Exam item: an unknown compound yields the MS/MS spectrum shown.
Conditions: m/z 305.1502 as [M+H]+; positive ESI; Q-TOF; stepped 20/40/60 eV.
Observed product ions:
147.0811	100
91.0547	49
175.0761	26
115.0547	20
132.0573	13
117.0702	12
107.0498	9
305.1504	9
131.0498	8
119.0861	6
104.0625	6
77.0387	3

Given [M+H]+, one obtains M = 305.1502 - 1.0073 = 304.1429 Da.
29 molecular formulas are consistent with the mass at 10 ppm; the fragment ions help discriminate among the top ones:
C16H20N2O4 +2.0 ppm, 100%
C10H21N6O3P +5.4 ppm, 89%
C14H17FN6O -6.1 ppm, 90%
C9H17FN8O3 +7.1 ppm, 89%
C16H20N2O4 accounts for the largest share of fragment intensity and is selected (+2.0 ppm, RDBE 8).
Peak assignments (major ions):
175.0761 C11H11O2+, loss of C5H10N2O2
147.0811 C10H11O+, loss of C6H10N2O3
132.0573 C9H8O+, loss of C7H13N2O3
117.0702 C9H9+, loss of C7H12N2O4
115.0547 C9H7+, loss of C7H14N2O4
107.0498 C7H7O+, loss of C9H14N2O3
91.0547 C7H7+, loss of C9H14N2O4
All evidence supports C16H20N2O4 with the connectivity COc1cccc(C2(C(=O)N3CCOC(C(N)=O)C3)CC2)c1.
